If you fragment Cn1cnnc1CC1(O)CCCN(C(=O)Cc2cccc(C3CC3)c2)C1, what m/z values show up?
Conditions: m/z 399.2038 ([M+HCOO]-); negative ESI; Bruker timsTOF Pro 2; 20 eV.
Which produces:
185.1294|46.7
256.1336|100.0
296.1796|14.6
356.0883|7.7
